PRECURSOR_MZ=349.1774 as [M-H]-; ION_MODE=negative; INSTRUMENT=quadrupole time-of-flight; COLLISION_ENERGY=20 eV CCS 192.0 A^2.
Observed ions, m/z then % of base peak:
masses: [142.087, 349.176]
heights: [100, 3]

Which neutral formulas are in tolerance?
C18H26N2O5 (+1.4 ppm), C13H27ClF4N4 (-3.9 ppm), C9H25F3N8OS (+6.5 ppm), C18H27ClN4O (-7.6 ppm), C14H22N8O3 (+9.1 ppm); 43 CHNOPSFCl formulas within 10 ppm
Deduce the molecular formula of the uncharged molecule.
C18H26N2O5
Label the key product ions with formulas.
142.087 C7H12NO2-
Structural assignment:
COc1ccc(OC)c(CCNC(=O)N2CCC(C)C(C(=O)O)C2)c1
